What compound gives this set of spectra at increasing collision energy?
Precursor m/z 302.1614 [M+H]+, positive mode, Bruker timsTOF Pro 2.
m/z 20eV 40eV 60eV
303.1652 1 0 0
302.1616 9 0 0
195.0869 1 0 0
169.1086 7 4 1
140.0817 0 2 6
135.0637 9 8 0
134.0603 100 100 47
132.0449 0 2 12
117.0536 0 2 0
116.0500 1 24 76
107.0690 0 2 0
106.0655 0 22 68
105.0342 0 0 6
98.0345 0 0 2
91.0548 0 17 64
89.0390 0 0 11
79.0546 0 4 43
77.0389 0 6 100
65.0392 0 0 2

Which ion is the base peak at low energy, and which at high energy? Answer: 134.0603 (C8H8NO+) and 77.0389 (C6H5+), respectively.
Q: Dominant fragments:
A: 134.0603 C8H8NO+, 132.0449 C8H6NO+, 116.0500 C8H6N+, 106.0655 C7H8N+, 91.0548 C7H7+, 89.0390 C7H5+, 79.0546 C6H7+, 77.0389 C6H5+
Q: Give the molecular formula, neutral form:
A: C15H19N5O2
Q: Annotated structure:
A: CNc1ccccc1C(=O)N1CCCC(c2nc(=O)[nH][nH]2)C1
